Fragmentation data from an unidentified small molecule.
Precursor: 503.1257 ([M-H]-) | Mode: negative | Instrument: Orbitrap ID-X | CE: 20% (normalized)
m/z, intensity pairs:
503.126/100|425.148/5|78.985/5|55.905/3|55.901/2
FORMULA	C22H25ClN6O4S
SMILES	COc1cc(N2CCOCC2)ccc1Nc1ncc(Cl)c(Nc2ccccc2NS(C)(=O)=O)n1
